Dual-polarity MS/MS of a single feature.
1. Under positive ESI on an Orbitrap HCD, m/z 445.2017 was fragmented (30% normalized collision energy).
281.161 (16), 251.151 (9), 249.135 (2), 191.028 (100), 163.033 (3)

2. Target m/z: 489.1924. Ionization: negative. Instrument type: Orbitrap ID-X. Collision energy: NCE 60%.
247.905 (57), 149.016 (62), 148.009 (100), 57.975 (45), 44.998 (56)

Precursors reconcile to 444.1944 from 445.2017 as [M+H]+, 444.1942 from 489.1924 as [M+HCOO]-.
1. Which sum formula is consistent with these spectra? C21H28N6O3S
2. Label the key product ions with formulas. from the [M+H]+ precursor, 281.161 C13H21N4O3+; 251.151 C12H19N4O2+; 191.028 C9H7N2OS+
3. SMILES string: CCn1c(C2CCN(C(=O)c3sc(-n4cccc4)nc3C)CC2)nn(CCOC)c1=O
